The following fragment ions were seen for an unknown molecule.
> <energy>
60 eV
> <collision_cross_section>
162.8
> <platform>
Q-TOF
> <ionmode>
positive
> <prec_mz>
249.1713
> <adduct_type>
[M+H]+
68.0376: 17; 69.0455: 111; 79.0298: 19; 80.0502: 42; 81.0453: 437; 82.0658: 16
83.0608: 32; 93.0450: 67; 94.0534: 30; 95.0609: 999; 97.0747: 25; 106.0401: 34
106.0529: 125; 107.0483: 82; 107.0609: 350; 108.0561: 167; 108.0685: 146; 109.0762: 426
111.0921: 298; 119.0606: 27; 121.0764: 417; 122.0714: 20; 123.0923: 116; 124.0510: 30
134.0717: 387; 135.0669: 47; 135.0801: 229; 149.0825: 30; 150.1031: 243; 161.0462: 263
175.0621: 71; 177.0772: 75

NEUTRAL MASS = 248.1637
PRECURSOR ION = C13H21N4O+
FRAGMENTS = 109.0762 C6H9N2+, 95.0609 C5H7N2+, 81.0453 C4H5N2+
FORMULA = C13H20N4O
RDBE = 6
GROUPS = imidazole
SMILES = CCCCc1nc(Cn2ccnc2C(C)C)no1
